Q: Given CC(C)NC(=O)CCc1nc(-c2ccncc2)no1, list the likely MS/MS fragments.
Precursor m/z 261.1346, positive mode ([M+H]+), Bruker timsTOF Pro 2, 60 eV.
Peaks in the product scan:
78.0338 6
79.0420 22
105.0451 74
120.0563 3
121.0399 100
174.0664 4
